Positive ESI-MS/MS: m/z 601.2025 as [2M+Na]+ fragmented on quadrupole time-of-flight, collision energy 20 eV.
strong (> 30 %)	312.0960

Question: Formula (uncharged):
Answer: C14H15N3O4
Question: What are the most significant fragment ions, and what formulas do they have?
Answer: 312.0960 C14H15N3NaO4+
